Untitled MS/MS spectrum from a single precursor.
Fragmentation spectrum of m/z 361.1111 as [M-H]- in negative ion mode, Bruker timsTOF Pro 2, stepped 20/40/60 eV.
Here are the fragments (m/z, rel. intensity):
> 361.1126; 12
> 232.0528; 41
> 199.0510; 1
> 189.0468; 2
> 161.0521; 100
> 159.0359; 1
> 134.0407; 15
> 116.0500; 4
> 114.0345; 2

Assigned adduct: [M-H]-. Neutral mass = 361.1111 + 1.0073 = 362.1184 Da.
Within 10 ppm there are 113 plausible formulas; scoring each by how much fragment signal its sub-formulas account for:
C13H15FN10S -0.6 ppm, 100%
C20H15FN4O2 +1.3 ppm, 100%
C17H16F2N4O3 -1.9 ppm, 100%
C10H13F3N10O2 +2.4 ppm, 100%
C17H19ClF4N2 +3.0 ppm, 100%
Although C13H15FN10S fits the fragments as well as C20H15FN4O2 does, the formula is C20H15FN4O2 (+1.3 ppm, RDBE 15).
Product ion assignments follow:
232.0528 C11H7FN3O2-, loss of C9H7N
161.0521 C9H6FN2-, loss of C11H8N2O2
116.0500 C8H6N-, loss of C12H8FN3O2
Taken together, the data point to N#Cc1ccc(CCNC(=O)C(=O)Nc2cnc3c(F)cccc3c2)cc1 (C20H15FN4O2).
